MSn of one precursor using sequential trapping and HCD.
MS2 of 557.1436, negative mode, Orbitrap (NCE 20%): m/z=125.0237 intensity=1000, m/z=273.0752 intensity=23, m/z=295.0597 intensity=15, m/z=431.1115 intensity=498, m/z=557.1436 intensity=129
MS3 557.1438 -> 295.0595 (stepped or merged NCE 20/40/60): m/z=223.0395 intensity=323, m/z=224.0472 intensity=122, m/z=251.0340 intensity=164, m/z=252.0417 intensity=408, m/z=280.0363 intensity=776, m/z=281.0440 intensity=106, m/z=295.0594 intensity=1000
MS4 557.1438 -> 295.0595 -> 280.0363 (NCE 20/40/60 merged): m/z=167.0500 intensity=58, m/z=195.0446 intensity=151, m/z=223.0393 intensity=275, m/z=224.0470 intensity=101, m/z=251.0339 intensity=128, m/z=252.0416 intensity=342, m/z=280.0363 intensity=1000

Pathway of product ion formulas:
C31H25O10- -(C14H14O5)-> C17H11O5- -(CH3)-> C16H8O5-
What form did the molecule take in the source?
[M-H]-
Give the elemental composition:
C31H26O10
How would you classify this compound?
Pyranoisoflavonoids
Connectivity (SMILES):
COc1ccc(C2Oc3cc(O)cc(O)c3C(=O)C2c2c(O)cc3c(c2O)CC(O)C(c2ccc(O)cc2)O3)cc1
